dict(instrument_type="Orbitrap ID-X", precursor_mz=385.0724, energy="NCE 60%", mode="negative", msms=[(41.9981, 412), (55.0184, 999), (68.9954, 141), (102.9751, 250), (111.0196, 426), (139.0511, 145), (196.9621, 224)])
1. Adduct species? [M-H]-
2. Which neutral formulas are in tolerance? C17H20Cl2N2O4 (-0.9 ppm), C14H16FN4O6P (+1.4 ppm), C14H24FO5PS2 (+2.6 ppm), C10H20Cl2N8O2S (-2.6 ppm); 98 CHNOPSFCl formulas within 5 ppm
3. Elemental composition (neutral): C17H20Cl2N2O4
4. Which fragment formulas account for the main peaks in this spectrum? 139.0511 C6H7N2O2-; 55.0184 C3H3O-; 41.9981 CNO-
5. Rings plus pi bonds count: 8
6. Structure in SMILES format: COC(=O)C(C)CNC(=O)C1CCCN1C(=O)c1cc(Cl)cc(Cl)c1
